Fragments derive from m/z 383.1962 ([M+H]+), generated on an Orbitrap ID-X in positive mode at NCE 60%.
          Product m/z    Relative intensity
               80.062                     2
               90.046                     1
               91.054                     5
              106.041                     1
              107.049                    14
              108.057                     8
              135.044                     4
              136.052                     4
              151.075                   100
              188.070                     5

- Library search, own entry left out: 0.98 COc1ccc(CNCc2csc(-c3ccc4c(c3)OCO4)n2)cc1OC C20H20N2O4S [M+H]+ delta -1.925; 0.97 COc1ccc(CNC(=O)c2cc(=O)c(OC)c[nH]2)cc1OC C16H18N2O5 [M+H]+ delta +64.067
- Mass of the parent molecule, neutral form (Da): 382.1893
- Candidate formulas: C22H26N2O4 (-0.9 ppm), C12H28Cl2N10 (+3.6 ppm), C21H29F2O2P (+4.2 ppm), C16H31ClN2O6 (+4.9 ppm); 34 CHNOPSFCl formulas within 5 ppm
- Give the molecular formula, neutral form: C22H26N2O4
- What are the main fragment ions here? 188.070 C11H10NO2+, 151.075 C9H11O2+, 108.057 C7H8O+, 107.049 C7H7O+, 91.054 C7H7+
- Notable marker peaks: 107.049 = hydroxybenzyl, 91.054 = benzyl/tropylium
- Groups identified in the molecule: amide; lactam; methoxy; benzene ring
- What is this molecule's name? N-[(3,4-dimethoxyphenyl)methyl]-N-ethyl-2-oxo-2,3,4,5-tetrahydro-1H-1-benzazepine-7-carboxamide
- Output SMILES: C(c1ccc(OC)c(OC)c1)N(CC)C(=O)c1ccc2c(c1)CCCC(=O)N2
